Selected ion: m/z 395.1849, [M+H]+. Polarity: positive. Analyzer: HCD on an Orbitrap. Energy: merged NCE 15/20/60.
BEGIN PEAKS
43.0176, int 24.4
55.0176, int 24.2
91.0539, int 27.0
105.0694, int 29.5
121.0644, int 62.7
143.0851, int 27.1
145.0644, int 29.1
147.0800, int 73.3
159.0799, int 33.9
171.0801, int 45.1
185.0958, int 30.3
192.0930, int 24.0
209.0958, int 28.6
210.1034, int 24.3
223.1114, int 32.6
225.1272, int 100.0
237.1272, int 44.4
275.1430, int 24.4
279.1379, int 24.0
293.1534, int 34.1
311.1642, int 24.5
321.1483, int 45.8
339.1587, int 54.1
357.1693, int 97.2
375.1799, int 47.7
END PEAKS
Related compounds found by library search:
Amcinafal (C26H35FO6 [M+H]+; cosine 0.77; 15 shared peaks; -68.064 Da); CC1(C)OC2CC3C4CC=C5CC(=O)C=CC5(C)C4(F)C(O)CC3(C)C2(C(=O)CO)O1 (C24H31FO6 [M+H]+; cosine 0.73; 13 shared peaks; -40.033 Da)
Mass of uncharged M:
394.1792
Give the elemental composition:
C21H27FO6
How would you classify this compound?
Steroids and steroid derivatives / Hydroxysteroids
Detected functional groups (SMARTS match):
ketone; alcohol; steroid-type tetracycle
Enter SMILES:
C12CCC3=CC(=O)C=CC3(C)C1(F)C(O)CC1(C)C2CC(O)C1(O)C(=O)CO
What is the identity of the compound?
triamcinolone
